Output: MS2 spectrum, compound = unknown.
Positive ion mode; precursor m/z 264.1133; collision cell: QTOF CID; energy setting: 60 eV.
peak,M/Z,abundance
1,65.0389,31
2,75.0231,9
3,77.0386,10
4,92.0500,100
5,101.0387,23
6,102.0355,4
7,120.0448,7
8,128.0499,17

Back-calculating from [M+H]+, 264.1133 - 1.0073 yields a neutral mass of 263.1060 Da.
Accurate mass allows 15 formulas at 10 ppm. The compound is C16H13N3O (+0.6 ppm, 12 rings plus double bonds).
Going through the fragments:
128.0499 C9H6N+, loss of C7H8N2O
120.0448 C7H6NO+, loss of C9H8N2
102.0355 C7H4N+, loss of C9H10N2O
92.0500 C6H6N+, loss of C10H8N2O
77.0386 C6H5+, loss of C10H9N3O; phenyl
75.0231 C6H3+, loss of C10H11N3O
Cleavage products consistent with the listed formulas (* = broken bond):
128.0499 *c1cccc2cccnc12
120.0448 *C(=O)c1ccc(C)nc1
92.0500 *c1ccc(C)nc1
Correct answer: Cc1ccc(C(=O)Nc2cccc3cccnc23)cn1 with formula C16H13N3O
